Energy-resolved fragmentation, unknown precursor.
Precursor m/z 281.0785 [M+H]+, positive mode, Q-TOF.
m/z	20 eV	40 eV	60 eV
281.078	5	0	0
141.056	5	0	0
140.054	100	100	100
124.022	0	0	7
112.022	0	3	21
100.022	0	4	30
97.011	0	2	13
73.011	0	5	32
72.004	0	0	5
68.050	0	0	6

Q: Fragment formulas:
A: 140.054 C7H10NS+, 112.022 C5H6NS+, 100.022 C4H6NS+, 97.011 C5H5S+
Q: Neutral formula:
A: C13H16N2OS2
Q: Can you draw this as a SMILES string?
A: Cc1csc(C(C)(C)NC(=O)Cc2cccs2)n1
